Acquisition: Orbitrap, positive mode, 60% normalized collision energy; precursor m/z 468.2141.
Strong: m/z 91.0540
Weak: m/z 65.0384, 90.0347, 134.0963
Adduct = [M+H]+
Candidate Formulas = C22H30FN3O7 (+0.1 ppm), C25H35ClFNO2S (+1.5 ppm), C23H31F2N3O3S (+3.0 ppm), C17H31ClF5N5O2 (-3.9 ppm); 100 CHNOPSFCl formulas within 5 ppm
Formula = C22H30FN3O7
Diagnostic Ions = 91.0540 = benzyl/tropylium
Class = Hybrid peptides
Groups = ester, amide, ketone, methoxy, carbamate, benzene ring
Smiles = COC(=O)CC(NC(=O)C(C)NC(=O)C(NC(=O)OCc1ccccc1)C(C)C)C(=O)CF
